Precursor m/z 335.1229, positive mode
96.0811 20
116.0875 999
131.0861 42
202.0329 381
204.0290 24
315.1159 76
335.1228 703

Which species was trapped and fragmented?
[M+H]+
Formulas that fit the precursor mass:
C18H23O2PS (0.0 ppm), C12H22F3O5P (-0.2 ppm), C17H19FN2O2S (+1.5 ppm), C14H23O7P (-7.5 ppm); 73 CHNOPSFCl formulas within 10 ppm
Provide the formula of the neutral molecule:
C17H19FN2O2S
Any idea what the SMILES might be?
Cc1nc(-c2cccc(C(=O)OC3CCN(CCF)C3)c2)cs1
Substance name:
1-(2-fluoroethyl)pyrrolidin-3-yl 3-(2-methyl-1,3-thiazol-4-yl)benzoate
MS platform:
Bruker timsTOF Pro 2
Energy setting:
20 eV
Collision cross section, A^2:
185.3
